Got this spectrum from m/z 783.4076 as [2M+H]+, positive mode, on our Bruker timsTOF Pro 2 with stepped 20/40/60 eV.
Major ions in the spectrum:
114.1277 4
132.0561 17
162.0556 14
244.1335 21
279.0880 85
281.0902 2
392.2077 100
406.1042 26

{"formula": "C22H25N5O2", "fragments": "392.2077 C22H26N5O2+; 279.0880 C15H11N4O2+; 244.1335 C15H18NO2+; 162.0556 C9H8NO2+; 132.0561 C7H6N3+; 114.1277 C7H16N+", "rdbe": "13", "smiles": "C1CCC(N(C)C(=O)c2ccccc2C(=O)NCc2nnc3ccccn23)CC1", "name": "N1-cyclohexyl-N1-methyl-N2-({[1,2,4]triazolo[4,3-a]pyridin-3-yl}methyl)benzene-1,2-dicarboxamide"}
